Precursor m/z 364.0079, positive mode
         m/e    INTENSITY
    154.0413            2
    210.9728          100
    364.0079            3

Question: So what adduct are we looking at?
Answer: [M+H-H2O]+
Question: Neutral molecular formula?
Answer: C16H13Cl2N3O2S
Question: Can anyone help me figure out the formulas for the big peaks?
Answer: 210.9728 C8H4ClN2OS+
Question: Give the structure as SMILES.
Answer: O=C(NCC(O)c1cccc(Cl)c1)c1cn[nH]c1-c1ccc(Cl)s1
Question: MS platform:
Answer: Orbitrap ID-X
Question: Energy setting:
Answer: 20% (normalized)
